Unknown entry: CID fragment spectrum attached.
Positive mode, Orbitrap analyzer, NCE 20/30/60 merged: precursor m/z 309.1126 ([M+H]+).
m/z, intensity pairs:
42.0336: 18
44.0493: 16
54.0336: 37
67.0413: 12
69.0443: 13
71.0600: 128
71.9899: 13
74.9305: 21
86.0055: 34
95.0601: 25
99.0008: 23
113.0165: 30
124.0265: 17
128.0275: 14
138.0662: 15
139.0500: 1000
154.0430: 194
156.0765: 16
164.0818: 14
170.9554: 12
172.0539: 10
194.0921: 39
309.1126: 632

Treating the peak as [M+H]+ leaves a neutral of 309.1126 - 1.0073 = 308.1053 Da.
Note: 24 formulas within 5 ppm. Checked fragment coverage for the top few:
C11H18ClFN4O3 +0.6 ppm, 92%
C12H16N6O2S -0.7 ppm, 98%
C10H18FN4O4P +1.1 ppm, 95%
C9H14F2N6O4 +2.8 ppm, 92%
C9H17FN6O3S -4.4 ppm, 98%
Tie-break: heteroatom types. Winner C12H16N6O2S (-0.7 ppm, RDBE 8); runner-up C9H17FN6O3S needs more element kinds.
Proposed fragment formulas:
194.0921 C9H12N3O2+, loss of C3H5N3S
154.0430 C6H8N3S+, loss of C6H9N3O2
139.0500 C6H7N2O2+, loss of C6H10N4S
71.0600 C3H7N2+, loss of C9H10N4O2S
54.0336 C3H4N+, loss of C9H13N5O2S
Pretty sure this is COc1nn(C)cc1C(=O)NC1CN(c2nnc(C)s2)C1 - formula checks out as C12H16N6O2S.
